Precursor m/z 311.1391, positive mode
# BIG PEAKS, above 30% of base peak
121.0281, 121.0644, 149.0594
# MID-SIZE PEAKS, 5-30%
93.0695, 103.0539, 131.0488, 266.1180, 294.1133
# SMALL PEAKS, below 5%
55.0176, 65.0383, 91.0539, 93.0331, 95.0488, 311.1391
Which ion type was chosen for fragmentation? [M+H]+
Calc. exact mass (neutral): 310.1317
Formulas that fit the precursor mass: C18H18N2O3 (+0.3 ppm), C10H20ClFN6O2 (-0.7 ppm), C15H19FN2O4 (-3.4 ppm); 20 CHNOPSFCl formulas within 5 ppm
Chemical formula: C18H18N2O3
Product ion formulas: 149.0594 C9H9O2+, 131.0488 C9H7O+, 121.0644 C8H9O+, 121.0281 C7H5O2+, 93.0695 C7H9+
Substance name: 1-(2-ethoxybenzoyl)indoline-2-carboxamide
Resolved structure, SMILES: CCOc1ccccc1C(=O)N1c2ccccc2CC1C(N)=O
Instrument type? Orbitrap ID-X
CE: NCE 15/20/60 merged
